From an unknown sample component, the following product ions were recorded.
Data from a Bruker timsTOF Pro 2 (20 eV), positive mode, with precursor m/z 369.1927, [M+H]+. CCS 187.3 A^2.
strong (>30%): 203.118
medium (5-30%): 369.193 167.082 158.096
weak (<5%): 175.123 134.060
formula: C20H24N4O3
smiles: CC(=O)NCc1cc(OC2CCN(C(C(N)=O)c3ccccc3)C2)ccn1
name: N-{[4-({1-[carbamoyl(phenyl)methyl]pyrrolidin-3-yl}oxy)pyridin-2-yl]methyl}acetamide
